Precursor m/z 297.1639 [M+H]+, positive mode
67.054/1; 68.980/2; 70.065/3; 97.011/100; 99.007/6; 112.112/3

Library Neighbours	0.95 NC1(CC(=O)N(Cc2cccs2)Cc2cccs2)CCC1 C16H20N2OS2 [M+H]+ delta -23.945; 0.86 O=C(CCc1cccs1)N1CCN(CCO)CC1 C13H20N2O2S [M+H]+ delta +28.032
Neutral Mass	296.1558
Formula	C15H24N2O2S
Fragments	112.112 C7H14N+, 97.011 C5H5S+, 70.065 C4H8N+
Smiles	CC(C)N(CC(=O)NCc1cccs1)C1CCOCC1
Name	2-[(oxan-4-yl)(propan-2-yl)amino]-N-[(thiophen-2-yl)methyl]acetamide
Instrument	Bruker timsTOF Pro 2
Collision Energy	60 eV
Ccs	171.8
